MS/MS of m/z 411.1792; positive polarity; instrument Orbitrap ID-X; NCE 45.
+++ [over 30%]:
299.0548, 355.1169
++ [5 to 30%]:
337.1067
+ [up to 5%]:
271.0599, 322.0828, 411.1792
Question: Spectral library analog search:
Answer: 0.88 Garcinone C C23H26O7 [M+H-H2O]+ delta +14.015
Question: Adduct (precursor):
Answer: [M+H]+
Question: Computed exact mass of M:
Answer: 410.1729
Question: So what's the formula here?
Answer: C24H26O6
Question: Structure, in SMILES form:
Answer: COc1c(O)cc2oc3cc4c(c(O)c3c(=O)c2c1CC=C(C)C)CCC(C)(C)O4
Question: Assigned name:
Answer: 3-isomangostin
